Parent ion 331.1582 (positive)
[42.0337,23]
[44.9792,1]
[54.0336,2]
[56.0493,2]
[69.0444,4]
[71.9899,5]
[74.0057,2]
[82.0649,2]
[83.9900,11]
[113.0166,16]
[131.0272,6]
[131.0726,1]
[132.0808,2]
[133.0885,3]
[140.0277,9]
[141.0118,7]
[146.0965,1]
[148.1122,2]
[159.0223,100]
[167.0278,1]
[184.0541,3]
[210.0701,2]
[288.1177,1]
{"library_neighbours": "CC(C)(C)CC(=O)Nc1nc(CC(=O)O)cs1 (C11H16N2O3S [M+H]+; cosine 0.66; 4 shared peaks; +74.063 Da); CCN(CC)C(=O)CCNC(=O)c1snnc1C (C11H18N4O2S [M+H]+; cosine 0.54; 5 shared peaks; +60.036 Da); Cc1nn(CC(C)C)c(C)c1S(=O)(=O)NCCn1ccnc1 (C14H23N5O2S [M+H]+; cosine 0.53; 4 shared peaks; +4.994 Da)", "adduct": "[M+H]+", "candidate_formulas": "C17H22N4OS (-1.5 ppm), C11H25Cl2FN6 (+2.3 ppm), C8H21F2N8O2P (+4.9 ppm); 21 CHNOPSFCl formulas within 5 ppm", "formula": "C17H22N4OS", "fragments": "141.0118 C5H5N2OS+; 140.0277 C5H6N3S+; 113.0166 C4H5N2S+; 83.9900 C3H2NS+; 42.0337 C2H4N+", "rdbe": "9", "smiles": "CNc1nc(C(=O)N2CCN(c3cccc(C)c3C)CC2)cs1", "instrument": "Orbitrap ID-X", "collision_energy": "NCE 60"}
